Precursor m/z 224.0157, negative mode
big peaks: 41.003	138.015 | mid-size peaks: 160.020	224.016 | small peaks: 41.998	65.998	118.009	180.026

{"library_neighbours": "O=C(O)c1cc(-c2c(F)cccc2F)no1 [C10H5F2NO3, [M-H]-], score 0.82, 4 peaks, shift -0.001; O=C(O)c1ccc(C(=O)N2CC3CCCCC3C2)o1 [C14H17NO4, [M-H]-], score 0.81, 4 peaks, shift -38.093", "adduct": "[M-H]-", "formula": "C10H5F2NO3", "fragments": "160.020 C9H3FNO-", "smiles": "O=C(O)c1cc(-c2cc(F)ccc2F)no1", "instrument": "Orbitrap ID-X", "collision_energy": "NCE 20"}
